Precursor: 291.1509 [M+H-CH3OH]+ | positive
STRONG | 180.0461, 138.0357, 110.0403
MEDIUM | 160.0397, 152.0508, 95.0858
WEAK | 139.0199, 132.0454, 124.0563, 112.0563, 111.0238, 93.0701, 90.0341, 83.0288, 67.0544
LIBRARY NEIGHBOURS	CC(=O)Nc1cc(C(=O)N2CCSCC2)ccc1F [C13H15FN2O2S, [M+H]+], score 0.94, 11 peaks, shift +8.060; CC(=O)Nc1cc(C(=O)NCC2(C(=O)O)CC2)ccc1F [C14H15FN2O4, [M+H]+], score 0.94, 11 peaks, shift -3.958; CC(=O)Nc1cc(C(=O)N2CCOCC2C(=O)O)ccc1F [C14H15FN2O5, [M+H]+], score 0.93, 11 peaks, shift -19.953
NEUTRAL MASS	322.1693
FORMULA	C17H23FN2O3
SMILES	COC1(C)CC(NC(=O)c2ccc(F)c(NC(C)=O)c2)C1(C)C
INSTRUMENT	Bruker timsTOF Pro 2
COLLISION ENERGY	40 eV
CCS	169.2
